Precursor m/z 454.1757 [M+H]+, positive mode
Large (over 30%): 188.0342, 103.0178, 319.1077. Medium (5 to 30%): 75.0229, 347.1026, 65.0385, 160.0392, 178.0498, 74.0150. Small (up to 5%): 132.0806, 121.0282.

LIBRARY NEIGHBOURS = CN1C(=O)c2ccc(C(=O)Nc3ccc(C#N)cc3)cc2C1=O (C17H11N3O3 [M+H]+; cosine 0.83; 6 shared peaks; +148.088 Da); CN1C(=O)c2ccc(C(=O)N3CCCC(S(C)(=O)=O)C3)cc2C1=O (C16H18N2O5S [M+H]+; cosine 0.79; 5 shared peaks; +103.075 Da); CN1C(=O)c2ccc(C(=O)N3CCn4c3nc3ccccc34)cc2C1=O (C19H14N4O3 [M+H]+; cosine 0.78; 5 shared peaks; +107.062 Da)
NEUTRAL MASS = 453.1689
CANDIDATE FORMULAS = C27H23N3O4 (-1.0 ppm), C28H24FN3S (+2.0 ppm), C17H34Cl2FNO7 (-2.7 ppm), C26H26F2NO2P (+3.3 ppm), C23H30F2NO2PS (-4.1 ppm); 111 CHNOPSFCl formulas within 5 ppm
FORMULA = C27H23N3O4
FRAGMENTS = 347.1026 C20H15N2O4+; 319.1077 C19H15N2O3+; 188.0342 C10H6NO3+; 103.0178 C7H3O+; 75.0229 C6H3+
GROUPS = amide, imide, benzene ring
SMILES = Cc1ccccc1NC(=O)C1CCc2ccccc2N1C(=O)c1ccc2c(c1)C(=O)N(C)C2=O
INSTRUMENT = Orbitrap ID-X, MSn scans merged into one pseudo-MS2
COLLISION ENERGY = merged NCE 15/20/40/60
